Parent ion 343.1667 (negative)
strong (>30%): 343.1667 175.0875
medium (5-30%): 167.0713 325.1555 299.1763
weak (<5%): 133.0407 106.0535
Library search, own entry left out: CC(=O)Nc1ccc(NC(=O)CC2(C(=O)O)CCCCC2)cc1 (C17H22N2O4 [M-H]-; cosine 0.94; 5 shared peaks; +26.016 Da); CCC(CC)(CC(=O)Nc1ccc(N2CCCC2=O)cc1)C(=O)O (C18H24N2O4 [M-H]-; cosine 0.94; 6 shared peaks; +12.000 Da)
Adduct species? [M-H]-
Candidate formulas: C19H24N2O4 (+1.1 ppm), C13H25N6O3P (+4.1 ppm), C19H25ClN4 (-8.1 ppm), C16H28N2O4S (-8.7 ppm), C14H22F2N6O2 (-9.5 ppm); 51 CHNOPSFCl formulas within 10 ppm
Which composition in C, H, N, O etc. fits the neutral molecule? C19H24N2O4
Top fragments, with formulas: 325.1555 C19H21N2O3-, 299.1763 C18H23N2O2-, 175.0875 C10H11N2O-, 167.0713 C9H11O3-
Structural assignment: O=C(CC1(C(=O)O)CCCCC1)Nc1ccc(N2CCCC2=O)cc1
Instrument: Bruker timsTOF Pro 2
Which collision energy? 20/40/60 eV combined
CCS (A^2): 193.7
